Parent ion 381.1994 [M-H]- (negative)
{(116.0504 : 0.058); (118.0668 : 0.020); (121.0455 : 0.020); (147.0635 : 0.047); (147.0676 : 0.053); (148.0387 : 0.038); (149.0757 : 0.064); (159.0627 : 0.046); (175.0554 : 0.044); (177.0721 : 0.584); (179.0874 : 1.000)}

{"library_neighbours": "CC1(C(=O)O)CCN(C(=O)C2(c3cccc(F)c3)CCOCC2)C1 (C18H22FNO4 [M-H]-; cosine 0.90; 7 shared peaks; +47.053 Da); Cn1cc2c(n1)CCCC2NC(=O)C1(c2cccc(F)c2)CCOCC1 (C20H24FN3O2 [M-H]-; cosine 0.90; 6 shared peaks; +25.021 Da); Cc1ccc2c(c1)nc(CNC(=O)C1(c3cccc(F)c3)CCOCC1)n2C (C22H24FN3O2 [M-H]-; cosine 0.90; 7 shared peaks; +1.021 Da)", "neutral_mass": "382.2057", "candidate_formulas": "C18H30F4N2S (+0.2 ppm), C23H27FN2O2 (+2.7 ppm), C15H26N8O4 (-2.7 ppm), C26H26N2O (+5.7 ppm); 54 CHNOPSFCl formulas within 10 ppm", "formula": "C23H27FN2O2", "smiles": "CC(CNC(=O)C1(c2ccc(F)cc2)CCOCC1)N1CCc2ccccc21", "instrument": "Bruker timsTOF Pro 2", "collision_energy": "40 eV", "ccs": "191.7"}
